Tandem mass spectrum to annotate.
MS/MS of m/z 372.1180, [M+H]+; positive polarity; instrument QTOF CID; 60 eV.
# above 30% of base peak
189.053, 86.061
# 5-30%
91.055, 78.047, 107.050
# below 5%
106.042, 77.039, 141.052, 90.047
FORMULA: C16H16F3N3O4
SMILES: C(F)(F)(F)COc1cccc(CC(=O)N2CCOCC2c2ncon2)c1
